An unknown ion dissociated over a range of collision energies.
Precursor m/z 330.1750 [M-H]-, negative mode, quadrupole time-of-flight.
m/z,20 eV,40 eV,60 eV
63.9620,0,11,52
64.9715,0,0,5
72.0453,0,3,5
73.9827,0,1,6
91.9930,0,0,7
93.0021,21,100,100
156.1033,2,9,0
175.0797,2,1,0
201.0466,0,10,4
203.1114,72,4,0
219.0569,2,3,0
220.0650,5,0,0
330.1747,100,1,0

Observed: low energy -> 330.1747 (C16H28NO4S-) base peak; high energy -> 93.0021 (C2H5O2S-) base peak.
List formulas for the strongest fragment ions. 203.1114 C10H19O2S-; 93.0021 C2H5O2S-; 63.9620 O2S-. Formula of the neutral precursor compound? C16H29NO4S. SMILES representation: C1CCOC1CNC(=O)C(C)S(=O)(=O)C1CCC(C)(C)CC1.
